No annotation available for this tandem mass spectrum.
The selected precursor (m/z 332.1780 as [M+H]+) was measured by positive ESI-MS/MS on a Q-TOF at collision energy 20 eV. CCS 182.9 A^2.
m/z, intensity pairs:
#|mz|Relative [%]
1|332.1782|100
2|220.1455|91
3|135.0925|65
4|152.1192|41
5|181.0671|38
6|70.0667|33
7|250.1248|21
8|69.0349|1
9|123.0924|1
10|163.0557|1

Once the [M+H]+ adduct is accounted for, M = 332.1780 - 1.0073 = 331.1707 Da.
Taking C18H22FN3O2 from the 36 candidates at 10 ppm (+3.4 ppm error, RDBE 9).
Sub-formulas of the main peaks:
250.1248 C14H17FNO2+, loss of C4H6N2
181.0671 C10H10FO2+, loss of C8H13N3
70.0667 C4H8N+, loss of C14H15FN2O2; pyrrolinium (proline/pyrrolidine immonium)
Final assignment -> 4-(4-fluorophenoxy)-1-[2-(1-methyl-1H-pyrazol-4-yl)pyrrolidin-1-yl]butan-1-one, C18H22FN3O2, Cn1cc(C2CCCN2C(=O)CCCOc2ccc(F)cc2)cn1
